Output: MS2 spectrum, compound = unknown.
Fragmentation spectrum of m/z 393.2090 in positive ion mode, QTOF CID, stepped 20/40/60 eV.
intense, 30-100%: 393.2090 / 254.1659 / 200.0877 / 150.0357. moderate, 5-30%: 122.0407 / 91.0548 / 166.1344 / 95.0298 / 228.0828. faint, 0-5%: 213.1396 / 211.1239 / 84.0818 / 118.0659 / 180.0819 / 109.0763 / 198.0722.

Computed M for [M+H]+: 393.2090 - 1.0073 = 392.2017
Taking C23H25FN4O from the 75 candidates at 10 ppm (+1.2 ppm error, RDBE 13).
Fragment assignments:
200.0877 C13H11FN+, loss of C10H15N3O
166.1344 C9H16N3+, loss of C14H10FNO
150.0357 C8H5FNO+, loss of C15H21N3
122.0407 C7H5FN+, loss of C16H21N3O
91.0548 C7H7+, loss of C16H19FN4O; benzyl/tropylium
Which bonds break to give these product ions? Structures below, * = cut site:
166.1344 *N1CCC(c2ccnn2C)CC1
150.0357 *C(*)C(=O)Nc1ccc(F)cc1
91.0548 *C(*)c1ccccc1
What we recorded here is N-(4-fluorophenyl)-2-[4-(1-methyl-1H-pyrazol-5-yl)piperidin-1-yl]-2-phenylacetamide, with formula C23H25FN4O and SMILES Cn1nccc1C1CCN(C(C(=O)Nc2ccc(F)cc2)c2ccccc2)CC1.
